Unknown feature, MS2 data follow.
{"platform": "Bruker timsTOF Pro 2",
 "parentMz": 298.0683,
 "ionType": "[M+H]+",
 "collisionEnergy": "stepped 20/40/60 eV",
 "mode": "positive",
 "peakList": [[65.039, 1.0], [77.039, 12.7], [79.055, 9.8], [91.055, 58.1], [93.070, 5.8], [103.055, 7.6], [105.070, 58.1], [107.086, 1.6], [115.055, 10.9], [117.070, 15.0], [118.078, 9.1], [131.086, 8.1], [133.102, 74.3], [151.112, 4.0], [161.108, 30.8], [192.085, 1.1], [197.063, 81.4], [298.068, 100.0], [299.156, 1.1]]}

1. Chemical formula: C12H15N3O2S2
2. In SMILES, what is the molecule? CC(C)(C)c1ccc(S(=O)(=O)Nc2nncs2)cc1
